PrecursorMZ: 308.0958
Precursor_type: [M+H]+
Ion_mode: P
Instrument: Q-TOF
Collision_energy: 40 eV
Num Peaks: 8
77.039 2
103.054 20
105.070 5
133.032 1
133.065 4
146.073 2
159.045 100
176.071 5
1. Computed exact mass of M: 307.0878
2. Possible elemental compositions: C15H17NO4S (+2.3 ppm), C9H17ClF3N3O3 (-8.2 ppm), C12H21NO4S2 (-8.7 ppm); 47 CHNOPSFCl formulas within 10 ppm
3. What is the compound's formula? C15H17NO4S
4. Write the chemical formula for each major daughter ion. 176.071 C10H10NO2+; 159.045 C10H7O2+; 103.054 C8H7+
5. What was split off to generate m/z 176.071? C5H8O2S
6. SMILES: Cc1cccc2cc(C(=O)NC3(C)CCS(=O)(=O)C3)oc12
